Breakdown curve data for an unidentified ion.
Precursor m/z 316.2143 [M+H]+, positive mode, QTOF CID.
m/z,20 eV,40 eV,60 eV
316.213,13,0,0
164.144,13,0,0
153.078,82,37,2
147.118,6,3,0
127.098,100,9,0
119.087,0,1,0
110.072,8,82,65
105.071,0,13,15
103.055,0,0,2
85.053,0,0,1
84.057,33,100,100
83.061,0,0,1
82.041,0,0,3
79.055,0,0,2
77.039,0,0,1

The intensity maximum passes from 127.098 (C5H11N4+) at low energy to 84.057 (C3H6N3+) at high energy.
1. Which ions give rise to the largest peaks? 164.144 C11H18N+; 153.078 C6H9N4O+; 127.098 C5H11N4+; 110.072 C5H8N3+; 84.057 C3H6N3+
2. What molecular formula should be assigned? C17H25N5O
3. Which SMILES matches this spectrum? CC(NC(=O)NCC(C)(C)c1cccc(C)c1)c1nncn1C
